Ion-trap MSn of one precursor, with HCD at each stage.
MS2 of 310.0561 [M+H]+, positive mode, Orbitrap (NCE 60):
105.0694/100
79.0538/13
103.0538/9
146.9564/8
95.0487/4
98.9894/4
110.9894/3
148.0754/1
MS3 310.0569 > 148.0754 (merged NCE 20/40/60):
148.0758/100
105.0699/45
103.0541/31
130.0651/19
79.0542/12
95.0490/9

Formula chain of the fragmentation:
C14H16NO3S2+ -(C5H6O2S2)-> C9H10NO+
formula: C14H15NO3S2
smiles: O=C(CS(=O)(=O)c1cccs1)NCCc1ccccc1
